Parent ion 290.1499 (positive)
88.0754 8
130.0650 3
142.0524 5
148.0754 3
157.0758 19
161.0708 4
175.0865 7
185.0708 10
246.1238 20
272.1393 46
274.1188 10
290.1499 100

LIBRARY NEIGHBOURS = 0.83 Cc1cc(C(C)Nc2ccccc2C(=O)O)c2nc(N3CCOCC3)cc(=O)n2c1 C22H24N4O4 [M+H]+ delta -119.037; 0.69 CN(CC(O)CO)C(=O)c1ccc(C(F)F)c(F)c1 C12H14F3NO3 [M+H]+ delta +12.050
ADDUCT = [M+H]+
NEUTRAL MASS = 289.1426
CANDIDATE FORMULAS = C15H19N3O3 (-0.1 ppm), C10H20ClN7O (+2.9 ppm), C10H19F4N3O2 (+4.4 ppm); 11 CHNOPSFCl formulas within 5 ppm
FORMULA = C15H19N3O3
NEUTRAL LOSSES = H2O (water) to 272.1393
SMILES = c1c(C)cn2c(=O)cc(N3CCOCC3)nc2c1C(C)O
INSTRUMENT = Orbitrap ID-X
COLLISION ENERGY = NCE 20/60 merged
